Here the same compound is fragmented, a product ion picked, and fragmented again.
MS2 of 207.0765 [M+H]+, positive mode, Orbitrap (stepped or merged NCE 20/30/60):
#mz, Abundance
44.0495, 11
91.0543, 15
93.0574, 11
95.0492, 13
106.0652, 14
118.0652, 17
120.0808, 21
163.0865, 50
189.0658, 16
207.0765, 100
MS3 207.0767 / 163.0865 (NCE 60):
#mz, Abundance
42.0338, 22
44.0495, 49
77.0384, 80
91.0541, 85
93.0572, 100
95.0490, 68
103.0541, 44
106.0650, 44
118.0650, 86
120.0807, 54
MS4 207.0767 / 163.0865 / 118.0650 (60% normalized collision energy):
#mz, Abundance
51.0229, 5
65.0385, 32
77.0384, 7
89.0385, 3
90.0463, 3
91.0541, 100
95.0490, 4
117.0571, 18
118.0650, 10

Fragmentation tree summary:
C10H11N2O3+, minus CO2 gives C9H11N2O+, minus CH3NO gives C8H8N+
Write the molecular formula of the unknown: C10H10N2O3. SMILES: O=C(O)c1ccc(N2CCNC2=O)cc1.
